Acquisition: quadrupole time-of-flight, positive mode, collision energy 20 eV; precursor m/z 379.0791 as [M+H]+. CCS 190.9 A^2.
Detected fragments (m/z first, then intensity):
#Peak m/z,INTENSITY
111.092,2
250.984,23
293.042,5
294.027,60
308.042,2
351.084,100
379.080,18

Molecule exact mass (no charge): 378.0708
Fragmentation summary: 351.084 C16H19N2O3S2+, 294.027 C13H12NO3S2+, 293.042 C13H13N2O2S2+, 250.984 C11H7O3S2+
So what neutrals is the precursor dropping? CO (carbon monoxide) to 351.084
From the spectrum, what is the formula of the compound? C17H18N2O4S2
Ring/double-bond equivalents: 10
Functional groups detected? amide; lactam; sulfone; benzene ring; piperazine; thiophene
Which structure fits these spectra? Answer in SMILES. c1(S(=O)(=O)c2ccccc2)ccc(C(=O)N2CCNC(=O)C2(C)C)s1
Identify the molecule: 4-[5-(benzenesulfonyl)thiophene-2-carbonyl]-3,3-dimethylpiperazin-2-one
